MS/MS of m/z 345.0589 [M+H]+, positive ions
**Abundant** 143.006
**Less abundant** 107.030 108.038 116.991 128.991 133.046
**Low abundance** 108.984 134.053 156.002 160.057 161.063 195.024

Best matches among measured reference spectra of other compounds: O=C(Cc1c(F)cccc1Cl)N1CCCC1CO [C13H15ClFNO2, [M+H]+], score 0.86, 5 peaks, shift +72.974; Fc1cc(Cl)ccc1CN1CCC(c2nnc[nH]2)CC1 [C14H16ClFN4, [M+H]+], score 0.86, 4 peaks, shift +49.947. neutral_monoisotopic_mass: 344.0510. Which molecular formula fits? C13H14ClFN4O2S. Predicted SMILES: c1(F)cc(Cn2cc(CNS(=O)(=O)C3CC3)nn2)ccc1Cl. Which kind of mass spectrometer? Bruker timsTOF Pro 2. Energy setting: 60 eV. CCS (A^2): 180.1.
